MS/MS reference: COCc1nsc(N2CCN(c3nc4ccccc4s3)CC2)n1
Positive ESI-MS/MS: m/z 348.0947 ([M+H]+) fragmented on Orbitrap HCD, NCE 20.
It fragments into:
348.094 100 C15H18N5OS2+
316.068 40 C14H14N5S2+
260.031 2
257.085 3
